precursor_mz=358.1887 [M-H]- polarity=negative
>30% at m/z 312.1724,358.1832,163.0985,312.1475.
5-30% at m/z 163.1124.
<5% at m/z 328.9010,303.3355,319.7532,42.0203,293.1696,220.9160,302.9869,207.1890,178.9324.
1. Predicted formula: C18H25N5O3
2. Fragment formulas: 312.1475 C16H18N5O2-; 163.0985 C8H11N4-
3. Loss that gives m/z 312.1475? C2H6O
4. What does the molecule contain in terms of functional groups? amide, methoxy, tertiary amine, benzene ring, pyrrolidine
5. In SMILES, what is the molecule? COc1ccccc1CN(C)C(=O)CN1CC(OC)C(c2c[nH]nn2)C1
6. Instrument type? Bruker timsTOF Pro 2
7. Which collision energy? 20 eV
8. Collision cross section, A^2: 193.1
